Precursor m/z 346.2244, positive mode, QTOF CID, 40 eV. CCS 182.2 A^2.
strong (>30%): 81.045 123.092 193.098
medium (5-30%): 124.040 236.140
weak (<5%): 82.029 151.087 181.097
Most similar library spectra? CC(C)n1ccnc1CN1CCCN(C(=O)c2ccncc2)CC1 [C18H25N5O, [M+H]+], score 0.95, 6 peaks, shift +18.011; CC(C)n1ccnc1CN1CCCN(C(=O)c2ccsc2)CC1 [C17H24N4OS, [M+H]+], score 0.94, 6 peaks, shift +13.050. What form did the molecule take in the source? [M+H]+. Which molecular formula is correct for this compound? C18H27N5O2. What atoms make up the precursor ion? C18H28N5O2+. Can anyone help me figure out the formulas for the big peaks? 193.098 C10H13N2O2+, 123.092 C7H11N2+, 81.045 C4H5N2+. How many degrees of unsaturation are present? 8. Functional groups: amide; tertiary amine; imidazole. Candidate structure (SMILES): Cc1noc(C)c1C(=O)N1CCCN(Cc2nccn2C(C)C)CC1. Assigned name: 1-(3,5-dimethyl-1,2-oxazole-4-carbonyl)-4-{[1-(propan-2-yl)-1H-imidazol-2-yl]methyl}-1,4-diazepane.
